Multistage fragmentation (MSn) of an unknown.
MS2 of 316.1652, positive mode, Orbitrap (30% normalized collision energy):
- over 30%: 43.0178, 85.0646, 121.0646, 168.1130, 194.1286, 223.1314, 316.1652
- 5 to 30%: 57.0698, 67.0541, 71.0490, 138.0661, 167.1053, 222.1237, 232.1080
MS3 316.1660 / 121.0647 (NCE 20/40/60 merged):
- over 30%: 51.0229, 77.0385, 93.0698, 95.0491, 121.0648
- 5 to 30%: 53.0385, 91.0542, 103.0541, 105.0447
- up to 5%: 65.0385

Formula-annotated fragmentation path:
C17H22N3O3+, minus C9H13N3O2 gives C8H9O+
adduct: [M+H]+
formula: C17H21N3O3
smiles: CC(Oc1ccccc1)C(=O)Nc1cnn(CC2CCCO2)c1
